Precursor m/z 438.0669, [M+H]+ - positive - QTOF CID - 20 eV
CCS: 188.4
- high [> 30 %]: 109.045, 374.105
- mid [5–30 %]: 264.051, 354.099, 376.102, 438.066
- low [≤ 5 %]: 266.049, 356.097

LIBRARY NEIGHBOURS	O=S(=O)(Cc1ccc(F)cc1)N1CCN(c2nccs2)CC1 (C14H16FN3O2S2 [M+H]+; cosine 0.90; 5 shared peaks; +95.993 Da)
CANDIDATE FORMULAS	C17H16ClF4N3O2S (+1.9 ppm), C16H5F6N9 (+5.5 ppm), C13H12F4N7O4P (-6.5 ppm), C14H17FN3O10P (-9.0 ppm); 305 CHNOPSFCl formulas within 10 ppm
FORMULA	C17H16ClF4N3O2S
FRAGMENTS	264.051 C10H10ClF3N3+, 109.045 C7H6F+
NAME	1-[3-chloro-5-(trifluoromethyl)pyridin-2-yl]-4-[(4-fluorophenyl)methanesulfonyl]piperazine
SMILES	c1(N2CCN(S(=O)(=O)Cc3ccc(F)cc3)CC2)ncc(C(F)(F)F)cc1Cl
